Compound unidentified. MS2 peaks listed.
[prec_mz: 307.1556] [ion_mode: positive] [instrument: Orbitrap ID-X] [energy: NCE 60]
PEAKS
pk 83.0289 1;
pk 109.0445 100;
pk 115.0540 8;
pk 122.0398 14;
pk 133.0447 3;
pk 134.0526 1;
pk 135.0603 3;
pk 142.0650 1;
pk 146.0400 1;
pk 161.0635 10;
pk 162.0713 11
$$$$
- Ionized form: [M+H]+
- What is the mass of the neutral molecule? 306.1492
- Identify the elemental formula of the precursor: C15H20FN4O2+
- For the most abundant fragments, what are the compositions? 109.0445 C7H6F+
- Write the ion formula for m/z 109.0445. C7H6F+
- Loss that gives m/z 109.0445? C8H14N4O2
- Substructure-indicative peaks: 109.0445 = fluorobenzyl
- Provide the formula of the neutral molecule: C15H19FN4O2
- Rings/DBs: 8
- What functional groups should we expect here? carbamate, benzene ring, aryl fluoride
- Can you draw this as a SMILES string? CC(C)(C)OC(=O)NCc1cn(Cc2ccccc2F)nn1
